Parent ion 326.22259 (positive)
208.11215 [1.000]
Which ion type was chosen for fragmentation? [M+H]+. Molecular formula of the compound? C20H27N3O. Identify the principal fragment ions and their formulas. 208.11215 C15H14N+. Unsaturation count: 9. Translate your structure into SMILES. CCn1c2ccccc2c2cc(CNCCNCC(C)O)ccc21. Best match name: 1-[(2-{[(9-ethyl-9H-carbazol-3-yl)methyl]amino}ethyl)amino]propan-2-ol. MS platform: Orbitrap ID-X. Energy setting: 20% (normalized).
